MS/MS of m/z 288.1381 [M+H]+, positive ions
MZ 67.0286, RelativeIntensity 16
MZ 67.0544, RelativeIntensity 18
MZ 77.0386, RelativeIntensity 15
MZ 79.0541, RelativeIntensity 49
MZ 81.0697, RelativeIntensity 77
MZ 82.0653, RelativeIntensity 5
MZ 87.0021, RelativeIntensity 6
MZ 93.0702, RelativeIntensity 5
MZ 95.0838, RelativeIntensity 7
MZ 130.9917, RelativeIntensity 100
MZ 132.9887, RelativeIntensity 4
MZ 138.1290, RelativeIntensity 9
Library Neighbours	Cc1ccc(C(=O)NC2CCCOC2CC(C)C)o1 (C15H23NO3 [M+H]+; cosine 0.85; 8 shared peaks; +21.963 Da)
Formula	C12H21N3O3S
Smiles	O=S(=O)(NCC1(CCO)CCCCC1)c1c[nH]cn1
Instrument	Bruker timsTOF Pro 2
Collision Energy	60 eV
Ccs	168.7
